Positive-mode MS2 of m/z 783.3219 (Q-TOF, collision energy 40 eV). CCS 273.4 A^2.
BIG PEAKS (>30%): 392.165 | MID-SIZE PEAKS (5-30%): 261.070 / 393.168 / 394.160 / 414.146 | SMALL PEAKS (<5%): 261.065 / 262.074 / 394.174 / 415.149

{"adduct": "[2M+H]+", "formula": "C19H25N3O4S", "precursor_ion": "C38H51N6O8S2+"}
